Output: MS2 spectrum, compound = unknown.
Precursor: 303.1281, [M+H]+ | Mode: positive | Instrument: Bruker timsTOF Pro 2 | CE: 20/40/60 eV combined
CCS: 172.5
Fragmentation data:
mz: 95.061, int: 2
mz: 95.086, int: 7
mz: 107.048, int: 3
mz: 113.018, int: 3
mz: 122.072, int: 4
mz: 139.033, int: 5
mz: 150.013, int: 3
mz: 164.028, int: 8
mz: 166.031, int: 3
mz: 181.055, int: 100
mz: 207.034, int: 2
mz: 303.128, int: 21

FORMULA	C15H18N4OS
SMILES	C=CCC(CC=C)C(=O)Nc1nc(-c2cnn(C)c2)cs1
